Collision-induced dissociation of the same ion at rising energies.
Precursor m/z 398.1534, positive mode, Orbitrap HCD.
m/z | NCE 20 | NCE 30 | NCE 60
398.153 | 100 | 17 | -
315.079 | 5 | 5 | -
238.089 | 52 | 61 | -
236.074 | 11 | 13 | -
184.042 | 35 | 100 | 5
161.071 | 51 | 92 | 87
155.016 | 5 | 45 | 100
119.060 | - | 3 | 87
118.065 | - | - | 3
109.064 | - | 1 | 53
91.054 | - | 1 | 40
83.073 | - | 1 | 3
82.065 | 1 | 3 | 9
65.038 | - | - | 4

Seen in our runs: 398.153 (C21H24N3O3S+) tops the low-energy scan, 155.016 (C7H7O2S+) tops the high-energy scan.
{"adduct": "[M+H]+", "fragments": "238.089 C12H16NO2S+, 236.074 C12H14NO2S+, 184.042 C8H10NO2S+, 161.071 C9H9N2O+, 155.016 C7H7O2S+, 119.060 C7H7N2+, 91.054 C7H7+", "formula": "C21H23N3O3S", "name": "6-METHYL-3-[1-(4-METHYLBENZENESULFONYL)PIPERIDIN-4-YL]-3,4-DIHYDROQUINAZOLIN-4-ONE", "smiles": "Cc1ccc(S(=O)(=O)N2CCC(n3cnc4ccc(C)cc4c3=O)CC2)cc1"}
